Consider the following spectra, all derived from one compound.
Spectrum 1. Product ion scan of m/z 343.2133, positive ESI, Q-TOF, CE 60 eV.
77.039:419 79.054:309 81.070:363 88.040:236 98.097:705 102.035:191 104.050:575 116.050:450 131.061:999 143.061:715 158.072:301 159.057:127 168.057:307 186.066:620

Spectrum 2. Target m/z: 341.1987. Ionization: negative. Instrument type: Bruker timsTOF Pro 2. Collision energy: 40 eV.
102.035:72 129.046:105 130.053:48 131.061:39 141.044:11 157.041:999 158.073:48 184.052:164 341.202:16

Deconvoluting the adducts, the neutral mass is 342.2060 from 343.2133 as [M+H]+, 342.2060 from 341.1987 as [M-H]-.
Q: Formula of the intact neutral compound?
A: C19H26N4O2
Q: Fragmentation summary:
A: from the [M-H]- precursor, 184.052 C10H6N3O-, 158.073 C9H8N3-, 131.061 C8H7N2-, 102.035 C7H4N-
Q: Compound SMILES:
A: c1(-n2cc(NC(=O)N3CCCC(OCCC)CC3)cn2)ccccc1
Q: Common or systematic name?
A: N-(1-phenyl-1H-pyrazol-4-yl)-4-propoxyazepane-1-carboxamide
